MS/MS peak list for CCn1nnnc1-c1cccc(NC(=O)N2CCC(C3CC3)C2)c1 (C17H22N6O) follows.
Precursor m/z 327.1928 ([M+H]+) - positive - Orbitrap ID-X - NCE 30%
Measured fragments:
**STRONG [over 30%]** 112.1121 [C7H14N+]
**MEDIUM [5 to 30%]** 173.0712 [C10H9N2O+], 95.0855 [C7H11+], 83.0855 [C6H11+], 188.0820, 55.0543 [C4H7+], 216.0883 [C10H10N5O+], 284.1759, 70.0651 [C4H8N+], 145.0398 [C8H5N2O+], 56.0495 [C3H6N+], 44.0496 [C2H6N+], 256.1447, 160.0507, 67.0542 [C5H7+]
**WEAK [up to 5%]** 84.0808 [C5H10N+]
